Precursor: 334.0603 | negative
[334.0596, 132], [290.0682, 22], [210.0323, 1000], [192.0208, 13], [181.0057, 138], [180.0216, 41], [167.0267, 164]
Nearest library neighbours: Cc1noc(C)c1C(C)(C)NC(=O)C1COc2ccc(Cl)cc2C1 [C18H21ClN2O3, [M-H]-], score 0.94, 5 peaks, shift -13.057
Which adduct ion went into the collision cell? [M-H]-
Deduce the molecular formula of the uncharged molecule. C15H14ClN3O4
Q: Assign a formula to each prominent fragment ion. 210.0323 C10H9ClNO2-, 181.0057 C9H6ClO2-, 180.0216 C9H7ClNO-, 167.0267 C9H8ClO-
Annotated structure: O=C(O)Cn1ccc(NC(=O)C2COc3ccc(Cl)cc3C2)n1
Instrument: Bruker timsTOF Pro 2
Energy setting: 20 eV
CCS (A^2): 183.4
